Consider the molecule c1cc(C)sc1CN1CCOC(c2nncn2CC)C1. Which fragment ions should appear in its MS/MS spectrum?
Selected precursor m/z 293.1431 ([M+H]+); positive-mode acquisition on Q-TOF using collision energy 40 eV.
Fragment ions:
strong (>30%): 111.0268 [C6H7S+]
medium (5-30%): 183.1247 [C8H15N4O+] 98.0717 [C4H8N3+] 77.0383
weak (<5%): 112.0871 [C5H10N3+] 86.0595 [C4H8NO+] 78.0460
CCS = 165.7
